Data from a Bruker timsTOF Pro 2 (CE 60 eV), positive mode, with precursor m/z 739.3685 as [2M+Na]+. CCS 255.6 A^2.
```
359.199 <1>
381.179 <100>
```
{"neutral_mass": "358.1893", "formula": "C20H26N2O4"}
